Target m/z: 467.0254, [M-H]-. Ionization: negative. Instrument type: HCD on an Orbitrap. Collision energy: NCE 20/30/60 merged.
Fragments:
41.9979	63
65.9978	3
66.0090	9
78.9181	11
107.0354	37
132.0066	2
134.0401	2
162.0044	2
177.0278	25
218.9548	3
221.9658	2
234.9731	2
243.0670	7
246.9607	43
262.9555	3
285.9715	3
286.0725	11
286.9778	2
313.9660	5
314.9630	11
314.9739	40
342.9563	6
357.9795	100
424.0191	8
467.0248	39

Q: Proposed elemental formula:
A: C20H14BrFN6O2
Q: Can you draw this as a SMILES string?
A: Cn1c(=O)[nH]c(=O)c2c1n1c(-c3ccc(Br)cc3)nnc1n2Cc1ccc(F)cc1
